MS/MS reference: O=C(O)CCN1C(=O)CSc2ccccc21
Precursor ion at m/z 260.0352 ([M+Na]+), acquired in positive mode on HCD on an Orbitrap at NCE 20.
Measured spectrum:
High, above 30% of base peak: 155.9645 [C7HNaOS+] 199.9544 260.0346 [C11H11NNaO3S+]. Mid, 5-30%: 130.0494 142.0495 187.9549.
